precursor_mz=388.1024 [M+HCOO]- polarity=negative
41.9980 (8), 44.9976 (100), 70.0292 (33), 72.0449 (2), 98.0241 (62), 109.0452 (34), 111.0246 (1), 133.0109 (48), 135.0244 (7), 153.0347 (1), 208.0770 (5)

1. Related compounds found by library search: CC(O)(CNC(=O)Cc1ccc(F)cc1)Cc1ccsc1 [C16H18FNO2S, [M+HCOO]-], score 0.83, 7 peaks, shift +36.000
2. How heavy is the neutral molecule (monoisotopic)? 343.1042
3. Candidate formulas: C19H18FNO2S (-0.1 ppm), C12H18FN7S2 (-2.1 ppm), C18H17NO6 (-4.1 ppm), C12H15F2N7OS (+4.4 ppm); 37 CHNOPSFCl formulas within 5 ppm
4. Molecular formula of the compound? C19H18FNO2S
5. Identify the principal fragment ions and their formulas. 98.0241 C4H4NO2-; 70.0292 C3H4NO-; 41.9980 CNO-
6. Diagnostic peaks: 41.9980 = cyanate
7. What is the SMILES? CC(O)(CNC(=O)Cc1ccc(F)cc1)c1cc2ccccc2s1
8. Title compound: N-[2-(1-benzothiophen-2-yl)-2-hydroxypropyl]-2-(4-fluorophenyl)acetamide
9. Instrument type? Orbitrap ID-X
10. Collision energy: NCE 60%
